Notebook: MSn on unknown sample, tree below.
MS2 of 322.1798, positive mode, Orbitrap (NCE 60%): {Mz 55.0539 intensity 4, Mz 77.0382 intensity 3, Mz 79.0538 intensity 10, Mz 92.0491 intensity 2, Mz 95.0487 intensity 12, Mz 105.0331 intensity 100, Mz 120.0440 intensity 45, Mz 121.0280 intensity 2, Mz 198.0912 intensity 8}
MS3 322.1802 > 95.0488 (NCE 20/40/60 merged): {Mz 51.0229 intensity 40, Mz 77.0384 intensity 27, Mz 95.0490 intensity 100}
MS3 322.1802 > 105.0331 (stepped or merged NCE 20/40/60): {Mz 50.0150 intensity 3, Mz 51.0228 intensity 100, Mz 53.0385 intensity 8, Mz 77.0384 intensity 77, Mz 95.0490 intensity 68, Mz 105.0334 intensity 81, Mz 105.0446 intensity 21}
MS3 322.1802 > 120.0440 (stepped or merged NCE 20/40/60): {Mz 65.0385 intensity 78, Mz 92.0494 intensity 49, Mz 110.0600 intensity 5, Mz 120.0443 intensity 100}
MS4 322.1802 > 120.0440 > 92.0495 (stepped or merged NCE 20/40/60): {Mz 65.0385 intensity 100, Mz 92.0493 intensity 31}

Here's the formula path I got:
C21H24NO2+ -(C15H17NO)-> C6H7O+
C21H24NO2+ -(C14H19NO)-> C7H5O+
C21H24NO2+ -(C14H18O)-> C7H6NO+ -(CO)-> C6H6N+
Precursor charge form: [M+H]+
Elemental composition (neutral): C21H23NO2
Elucidated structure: C1CCCC1CCC(=O)Nc1ccc(C(=O)c2ccccc2)cc1
